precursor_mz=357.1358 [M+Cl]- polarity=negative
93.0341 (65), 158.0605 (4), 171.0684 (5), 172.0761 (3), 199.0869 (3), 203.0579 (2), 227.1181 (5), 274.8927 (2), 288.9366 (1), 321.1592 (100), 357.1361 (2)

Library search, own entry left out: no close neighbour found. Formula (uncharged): C20H22N2O2. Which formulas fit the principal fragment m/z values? 321.1592 C20H21N2O2-, 227.1181 C14H15N2O-, 93.0341 C6H5O-. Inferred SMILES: Cc1ccc2[nH]c(CNCCCOc3ccccc3)cc(=O)c2c1. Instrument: Orbitrap ID-X. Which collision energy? NCE 15/20/60 merged.
